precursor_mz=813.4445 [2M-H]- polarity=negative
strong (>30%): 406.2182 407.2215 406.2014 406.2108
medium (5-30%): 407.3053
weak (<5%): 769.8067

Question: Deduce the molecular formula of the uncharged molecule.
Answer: C21H33N3O3S
Question: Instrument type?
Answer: Bruker timsTOF Pro 2
Question: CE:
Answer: 60 eV
Question: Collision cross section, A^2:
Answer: 282.8
